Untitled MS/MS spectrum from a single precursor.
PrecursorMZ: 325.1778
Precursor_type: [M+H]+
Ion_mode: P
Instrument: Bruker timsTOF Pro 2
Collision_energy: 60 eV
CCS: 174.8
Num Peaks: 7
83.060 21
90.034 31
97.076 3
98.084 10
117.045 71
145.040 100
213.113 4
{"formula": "C17H20N6O", "groups": "amide; tertiary amine; benzene ring; piperazine; imidazole; pyrazole", "smiles": "CN1CCN(C(=O)c2cccc3cn[nH]c23)CC1c1nccn1C"}
